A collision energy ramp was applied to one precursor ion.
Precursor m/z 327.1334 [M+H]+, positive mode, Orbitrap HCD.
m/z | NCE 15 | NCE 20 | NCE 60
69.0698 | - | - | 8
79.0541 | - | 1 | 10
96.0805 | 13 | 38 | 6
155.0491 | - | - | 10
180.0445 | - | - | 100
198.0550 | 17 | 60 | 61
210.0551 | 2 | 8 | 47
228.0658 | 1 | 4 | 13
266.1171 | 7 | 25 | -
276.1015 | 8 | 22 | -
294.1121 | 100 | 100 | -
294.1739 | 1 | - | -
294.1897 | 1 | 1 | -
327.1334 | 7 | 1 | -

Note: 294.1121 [C18H16NO3+] is the top peak at low CE, replaced by 180.0445 [C12H6NO+] once the energy is high.
formula: C18H18N2O4
class: Isoquinolones and derivatives
smiles: C1(=O)c2cccc3cccc(c23)C(=O)N1CCCCCC(=O)NO
name: scriptaid
